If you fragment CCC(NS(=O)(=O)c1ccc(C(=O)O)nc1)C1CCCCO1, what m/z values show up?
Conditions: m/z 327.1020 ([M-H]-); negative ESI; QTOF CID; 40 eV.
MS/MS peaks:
[63.962 (2)  78.034 (15)  93.045 (10)  94.029 (2)  124.994 (2)  141.997 (100)  157.008 (18)  206.085 (2)  283.112 (38)]
Ion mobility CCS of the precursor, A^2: 173.6
